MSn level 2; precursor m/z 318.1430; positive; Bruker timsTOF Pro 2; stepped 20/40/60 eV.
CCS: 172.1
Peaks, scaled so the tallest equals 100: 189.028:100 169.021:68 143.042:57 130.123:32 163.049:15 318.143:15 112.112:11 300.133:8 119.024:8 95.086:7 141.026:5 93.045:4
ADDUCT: [M+H]+
FRAGMENTS: 189.028 C7H4F3N2O+, 169.021 C7H3F2N2O+, 143.042 C6H5F2N2+
FORMULA: C14H18F3N3O2
NAME: 3-{[(1S,2R)-2-hydroxycyclohexyl]methyl}-1-[6-(trifluoromethyl)pyridin-3-yl]urea
SMILES: c1cc(NC(=O)NCC2CCCCC2O)cnc1C(F)(F)F
